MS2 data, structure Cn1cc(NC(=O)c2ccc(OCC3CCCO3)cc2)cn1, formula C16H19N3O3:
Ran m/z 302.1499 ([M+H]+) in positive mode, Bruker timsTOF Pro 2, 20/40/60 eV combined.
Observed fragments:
65.039	27	C5H5+
67.055	24	C5H7+
85.065	124	C5H9O+
93.034	135	C6H5O+
96.056	27	C4H6N3+
98.071	24	C4H8N3+
121.029	734	C7H5O2+
124.051	34	C5H6N3O+
205.086	261	C12H13O3+
218.093	175	C11H12N3O2+
302.150	999	C16H20N3O3+
Collision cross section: 186.1
